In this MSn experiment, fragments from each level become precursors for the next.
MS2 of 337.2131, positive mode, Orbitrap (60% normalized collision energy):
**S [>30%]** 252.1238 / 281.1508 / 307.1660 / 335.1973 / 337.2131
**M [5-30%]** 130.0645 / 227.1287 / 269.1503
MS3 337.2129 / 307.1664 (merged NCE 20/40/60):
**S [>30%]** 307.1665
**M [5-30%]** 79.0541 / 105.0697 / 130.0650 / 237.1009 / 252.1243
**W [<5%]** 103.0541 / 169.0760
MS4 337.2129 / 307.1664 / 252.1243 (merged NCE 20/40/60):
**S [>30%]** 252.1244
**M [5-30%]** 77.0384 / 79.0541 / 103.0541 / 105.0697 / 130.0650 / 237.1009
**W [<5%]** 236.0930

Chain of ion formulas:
C19H25N6+, minus C2H6 gives C17H19N6+, minus C3H5N gives C14H14N5+
Question: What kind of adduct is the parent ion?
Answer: [M+H]+
Question: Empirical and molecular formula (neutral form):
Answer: C19H24N6
Question: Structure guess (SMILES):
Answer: Cc1ccc(Nc2nc(N3CCCCC3)nc3c2cnn3C)c(C)c1
Question: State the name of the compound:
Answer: N-(2,4-dimethylphenyl)-1-methyl-6-(piperidin-1-yl)-1H-pyrazolo[3,4-d]pyrimidin-4-amine
